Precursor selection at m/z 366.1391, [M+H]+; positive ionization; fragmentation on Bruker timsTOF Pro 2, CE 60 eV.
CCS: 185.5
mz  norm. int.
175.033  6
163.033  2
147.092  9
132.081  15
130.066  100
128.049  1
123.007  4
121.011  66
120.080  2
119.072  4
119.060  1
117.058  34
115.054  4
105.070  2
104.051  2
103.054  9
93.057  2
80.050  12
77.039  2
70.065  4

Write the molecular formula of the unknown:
C19H19N5OS
Formula, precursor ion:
C19H20N5OS+
Structure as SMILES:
O=C(NCc1nnc(-c2ccccc2)s1)N1CCCC1c1ccncc1
